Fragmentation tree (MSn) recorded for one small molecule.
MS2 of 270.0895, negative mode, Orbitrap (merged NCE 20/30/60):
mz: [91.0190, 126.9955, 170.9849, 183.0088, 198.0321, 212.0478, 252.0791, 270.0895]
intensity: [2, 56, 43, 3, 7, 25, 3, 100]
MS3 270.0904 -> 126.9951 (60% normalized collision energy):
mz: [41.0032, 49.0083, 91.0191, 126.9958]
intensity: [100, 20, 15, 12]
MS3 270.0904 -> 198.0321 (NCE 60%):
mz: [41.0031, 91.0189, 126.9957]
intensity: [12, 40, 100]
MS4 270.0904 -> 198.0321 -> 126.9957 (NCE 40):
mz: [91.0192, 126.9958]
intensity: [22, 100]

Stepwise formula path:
C13H17ClNO3- -(C7H13NO2)-> C6H4ClO-
C13H17ClNO3- -(C4H8O)-> C9H9ClNO2- -(C3H5NO)-> C6H4ClO-
Precursor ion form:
[M-H]-
Deduce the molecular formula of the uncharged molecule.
C13H18ClNO3
Structure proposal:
CCN(CC(C)(C)O)C(=O)c1cc(Cl)ccc1O
